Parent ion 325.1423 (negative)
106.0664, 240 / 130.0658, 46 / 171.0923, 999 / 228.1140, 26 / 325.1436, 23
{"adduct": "[M-H]-", "candidate_formulas": "C16H18N6O2 (+1.4 ppm), C14H31O2PS2 (-2.2 ppm), C21H20F2O (+4.2 ppm), C11H24FN4O4P (-7.2 ppm), C13H22N6O2S (-8.9 ppm); 47 CHNOPSFCl formulas within 10 ppm", "formula": "C16H18N6O2", "precursor_ion": "C16H17N6O2-", "groups": "amide, benzene ring, pyrazole", "smiles": "c1cc(-n2nc(C(=O)N(C)Cc3n[nH]c(=O)[nH]3)cc2C)ccc1C", "instrument": "Bruker timsTOF Pro 2", "collision_energy": "40 eV", "ccs": "186.0"}
